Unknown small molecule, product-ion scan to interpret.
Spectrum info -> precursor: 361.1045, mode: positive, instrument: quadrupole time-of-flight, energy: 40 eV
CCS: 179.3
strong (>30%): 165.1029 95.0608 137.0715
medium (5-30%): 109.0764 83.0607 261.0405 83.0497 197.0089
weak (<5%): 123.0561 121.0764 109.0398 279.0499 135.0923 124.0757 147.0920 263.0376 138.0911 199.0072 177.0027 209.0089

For [M+H]+ the neutral molecule weighs 361.1045 - 1.0073 = 360.0972.
Neutral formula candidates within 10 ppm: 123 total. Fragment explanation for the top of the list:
C18H12N6O3 +0.4 ppm, 99%
C16H14F2N6S +1.0 ppm, 100%
C18H20N2O2S2 +1.7 ppm, 99%
C15H16ClF3N4O +2.1 ppm, 98%
C10H16N8O5S +2.2 ppm, 99%
Candidates C15H16ClF3N4O and C16H14F2N6S explain the spectrum equally; C15H16ClF3N4O is correct (+2.1 ppm, RDBE 8).
Interpreting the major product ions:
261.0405 C11H9ClF3N2+, loss of C4H8N2O
197.0089 C6H5ClF3N2+, loss of C9H12N2O
165.1029 C9H13N2O+, loss of C6H4ClF3N2
137.0715 C7H9N2O+, loss of C8H8ClF3N2
123.0561 C6H7N2O+, loss of C9H10ClF3N2
109.0764 C6H9N2+, loss of C9H8ClF3N2O
95.0608 C5H7N2+, loss of C10H10ClF3N2O
83.0607 C4H7N2+, loss of C11H10ClF3N2O
83.0497 C5H7O+, loss of C10H10ClF3N4
Here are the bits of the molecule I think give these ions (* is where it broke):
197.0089 *Nc1ncc(C(F)(F)F)cc1Cl
165.1029 *C1CCCOC1c1cnn(C)c1
137.0715 *CCOC(*)c1cnn(C)c1
123.0561 *COC(*)c1cnn(C)c1
Annotated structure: 3-chloro-N-[(2R,3S)-2-(1-methyl-1H-pyrazol-4-yl)oxan-3-yl]-5-(trifluoromethyl)pyridin-2-amine (C15H16ClF3N4O), Cn1cc(C2OCCCC2Nc2ncc(C(F)(F)F)cc2Cl)cn1
